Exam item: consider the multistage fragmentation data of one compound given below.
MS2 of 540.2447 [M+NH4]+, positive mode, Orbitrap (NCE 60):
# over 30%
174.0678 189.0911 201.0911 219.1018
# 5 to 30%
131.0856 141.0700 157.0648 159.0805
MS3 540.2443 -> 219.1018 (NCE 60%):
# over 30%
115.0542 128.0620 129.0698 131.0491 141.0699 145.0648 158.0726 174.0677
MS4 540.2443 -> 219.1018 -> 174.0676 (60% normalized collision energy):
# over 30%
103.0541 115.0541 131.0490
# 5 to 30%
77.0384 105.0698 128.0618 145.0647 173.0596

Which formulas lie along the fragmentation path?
C26H38NO11+ -(C13H23NO8)-> C13H15O3+ -(C2H5O)-> C11H10O2+
MolecularFormula:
C26H34O11
Assigned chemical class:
Lignans, neolignans and related compounds > Lignan glycosides
Biosynthetic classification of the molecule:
Shikimates and Phenylpropanoids / Lignans
Structure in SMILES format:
COc1cc(C2c3cc(O)c(OC)cc3CC(CO)C2COC2OC(CO)C(O)C(O)C2O)ccc1O
Any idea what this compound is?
Isolariciresinol 9'-O-glucoside
Reported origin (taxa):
Sedum sarmentosum, Eucalyptus globulus and 2 more
